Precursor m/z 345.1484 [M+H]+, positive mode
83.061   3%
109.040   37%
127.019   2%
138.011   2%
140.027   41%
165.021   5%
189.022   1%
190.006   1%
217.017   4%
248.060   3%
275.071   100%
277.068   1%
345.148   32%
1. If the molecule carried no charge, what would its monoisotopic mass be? 344.1404
2. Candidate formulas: C23H20O3 (-0.4 ppm), C14H30FO2PS2 (+0.7 ppm), C18H21ClN4O (+2.1 ppm); 70 CHNOPSFCl formulas within 10 ppm
3. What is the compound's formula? C18H21ClN4O
4. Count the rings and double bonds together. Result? 10
5. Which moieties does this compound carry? amide, nitrile, benzene ring, pyrazole, aryl chloride
6. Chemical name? N-[2-chloro-4-(cyanomethyl)phenyl]-5-methyl-1-(pentan-3-yl)-1H-pyrazole-4-carboxamide
7. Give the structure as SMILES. CCC(CC)n1ncc(C(=O)Nc2ccc(CC#N)cc2Cl)c1C
8. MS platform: Bruker timsTOF Pro 2
9. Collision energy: 20/40/60 eV combined
10. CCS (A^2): 182.6
